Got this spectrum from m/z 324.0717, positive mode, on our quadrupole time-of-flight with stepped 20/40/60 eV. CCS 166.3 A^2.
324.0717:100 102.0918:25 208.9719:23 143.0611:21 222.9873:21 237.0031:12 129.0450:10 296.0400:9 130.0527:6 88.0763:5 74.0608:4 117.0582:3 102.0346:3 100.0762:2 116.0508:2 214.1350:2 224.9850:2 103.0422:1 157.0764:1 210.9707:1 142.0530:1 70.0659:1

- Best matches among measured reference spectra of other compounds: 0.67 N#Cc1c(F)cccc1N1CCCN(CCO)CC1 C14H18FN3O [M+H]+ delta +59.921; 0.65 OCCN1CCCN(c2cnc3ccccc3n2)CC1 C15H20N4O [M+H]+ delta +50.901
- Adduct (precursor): [M+H]+
- Write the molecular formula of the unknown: C14H18BrN3O
- Which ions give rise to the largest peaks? 208.9719 C8H6BrN2+, 143.0611 C9H7N2+, 102.0918 C5H12NO+
- Hydrogen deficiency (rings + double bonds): 7
- What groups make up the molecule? alcohol, tertiary amine, aniline nitrogen, nitrile, benzene ring, aryl bromide
- Candidate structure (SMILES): N#Cc1ccc(N2CCCN(CCO)CC2)c(Br)c1
